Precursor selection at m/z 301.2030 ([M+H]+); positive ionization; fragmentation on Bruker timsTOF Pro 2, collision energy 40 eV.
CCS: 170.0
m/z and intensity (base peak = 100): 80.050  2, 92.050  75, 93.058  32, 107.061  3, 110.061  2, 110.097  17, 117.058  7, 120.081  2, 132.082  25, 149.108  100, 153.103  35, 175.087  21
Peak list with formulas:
153.103 C8H13N2O+; 149.108 C9H13N2+; 132.082 C9H10N+; 93.058 C6H7N+; 92.050 C6H6N+
Which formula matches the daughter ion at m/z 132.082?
C9H10N+
Composition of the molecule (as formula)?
C17H24N4O
Contained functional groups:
secondary amine; urea; pyridine; piperidine
Name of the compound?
3-{6-azaspiro[2.5]octan-1-yl}-1-cyclopropyl-1-[(pyridin-2-yl)methyl]urea
Canonical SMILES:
O=C(NC1CC12CCNCC2)N(Cc1ccccn1)C1CC1
